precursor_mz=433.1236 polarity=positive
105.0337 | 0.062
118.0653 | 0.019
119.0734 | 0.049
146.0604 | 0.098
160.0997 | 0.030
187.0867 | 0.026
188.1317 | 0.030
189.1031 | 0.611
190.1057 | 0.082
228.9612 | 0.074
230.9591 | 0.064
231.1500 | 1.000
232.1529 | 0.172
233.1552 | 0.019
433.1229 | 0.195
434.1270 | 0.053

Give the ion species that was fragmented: [M+H]+
Q: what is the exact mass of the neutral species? 432.1161
Which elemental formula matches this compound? C20H25BrN4O2
What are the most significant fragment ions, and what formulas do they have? 231.1500 C14H19N2O+, 228.9612 C7H6BrN2O2+, 189.1031 C11H13N2O+, 146.0604 C9H8NO+, 105.0337 C7H5O+
Double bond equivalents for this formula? 10
Connectivity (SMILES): CC(C)N1CCN(c2ccc(C(=O)Nc3cn(C)cc(Br)c3=O)cc2)CC1
Which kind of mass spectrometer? Bruker timsTOF Pro 2
Collision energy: stepped 20/40/60 eV
Collision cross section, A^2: 214.5
